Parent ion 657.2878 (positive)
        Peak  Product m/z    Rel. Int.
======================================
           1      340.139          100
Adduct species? [2M+Na]+. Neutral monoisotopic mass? 317.1488. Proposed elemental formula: C15H19N5O3. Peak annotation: 340.139 C15H19N5NaO3+. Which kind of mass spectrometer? Bruker timsTOF Pro 2. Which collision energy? 40 eV. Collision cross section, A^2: 248.9.
